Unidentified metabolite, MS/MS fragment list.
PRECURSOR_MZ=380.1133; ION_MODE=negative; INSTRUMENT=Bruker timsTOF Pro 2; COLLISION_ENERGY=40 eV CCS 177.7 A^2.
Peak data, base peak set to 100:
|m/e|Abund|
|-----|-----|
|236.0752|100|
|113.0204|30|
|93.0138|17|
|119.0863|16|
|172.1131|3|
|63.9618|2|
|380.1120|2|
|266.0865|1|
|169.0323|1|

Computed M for [M-H]-: 380.1133 + 1.0073 = 381.1206
Got 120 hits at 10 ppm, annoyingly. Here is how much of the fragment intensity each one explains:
C13H23N3O8S 0.0 ppm, 100%
C19H21F2NO3S -1.2 ppm, 100%
C12H18F3N7O2S +2.9 ppm, 100%
Spectrum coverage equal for C19H21F2NO3S and C13H23N3O8S. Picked C19H21F2NO3S, -1.2 ppm, RDBE 9.
Going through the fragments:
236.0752 C12H14NO2S-, loss of C7H6F2O
113.0204 C6H3F2-, loss of C13H17NO3S
93.0138 C6H2F-, loss of C13H18FNO3S
Output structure CCc1ccccc1S(=O)(=O)NC1(c2ccc(F)cc2F)CCOCC1, formula C19H21F2NO3S.
Heads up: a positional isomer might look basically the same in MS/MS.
